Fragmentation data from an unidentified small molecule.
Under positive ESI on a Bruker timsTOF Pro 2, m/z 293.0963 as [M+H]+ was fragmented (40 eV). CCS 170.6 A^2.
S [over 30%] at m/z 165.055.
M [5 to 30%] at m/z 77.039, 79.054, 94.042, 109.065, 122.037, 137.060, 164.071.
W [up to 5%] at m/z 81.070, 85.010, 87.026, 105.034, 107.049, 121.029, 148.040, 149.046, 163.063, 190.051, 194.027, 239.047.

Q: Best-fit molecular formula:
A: C14H16N2O3S
Q: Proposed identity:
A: 2-(but-3-en-1-ylsulfanyl)-5-(3,4-dimethoxyphenyl)-1,3,4-oxadiazole
Q: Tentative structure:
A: C=CCCSc1nnc(-c2ccc(OC)c(OC)c2)o1
